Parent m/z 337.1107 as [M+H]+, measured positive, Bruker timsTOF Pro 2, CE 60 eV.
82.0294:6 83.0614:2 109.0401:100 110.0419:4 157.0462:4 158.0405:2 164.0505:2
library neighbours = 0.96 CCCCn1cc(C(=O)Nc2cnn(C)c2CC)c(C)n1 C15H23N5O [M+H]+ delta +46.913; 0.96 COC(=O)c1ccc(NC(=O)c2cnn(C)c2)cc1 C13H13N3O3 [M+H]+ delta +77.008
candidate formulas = C11H18F5N2O2P (+2.4 ppm), C14H21FO6S (-2.6 ppm), C18H13FN4O2 (+3.5 ppm); 83 CHNOPSFCl formulas within 10 ppm
formula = C18H13FN4O2
fragments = 157.0462 C11H6F+, 109.0401 C5H5N2O+
groups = amide, nitrile, benzene ring, pyrazole, aryl fluoride
smiles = Cn1cc(C(=O)Nc2ccc(Oc3ccccc3C#N)c(F)c2)cn1
name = N-[4-(2-cyanophenoxy)-3-fluorophenyl]-1-methyl-1H-pyrazole-4-carboxamide
